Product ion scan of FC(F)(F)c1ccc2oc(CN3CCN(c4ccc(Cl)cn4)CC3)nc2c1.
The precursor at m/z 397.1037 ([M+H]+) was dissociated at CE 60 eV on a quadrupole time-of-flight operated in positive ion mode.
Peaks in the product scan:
- STRONG (above 30% of base peak): 111.9953; 155.0376; 181.0535
- MEDIUM (5-30%): 139.0059; 153.0224; 166.0297; 180.0340; 195.0562
CCS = 190.4
